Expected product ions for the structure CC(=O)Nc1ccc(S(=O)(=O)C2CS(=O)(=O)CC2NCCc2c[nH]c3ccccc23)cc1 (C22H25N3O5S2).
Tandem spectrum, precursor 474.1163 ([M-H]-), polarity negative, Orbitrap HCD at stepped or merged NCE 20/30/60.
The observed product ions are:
+++ [above 30% of base peak]: [156.0111,185.1069]
++ [5-30%]: [63.9617,64.9695,92.0497,107.0368,129.0573,133.0522,182.0266,224.0369,366.1259,432.1033,474.1138]
+ [below 5%]: [78.9851,134.0600,149.0470,155.0032,198.0212,208.0422,368.1414]
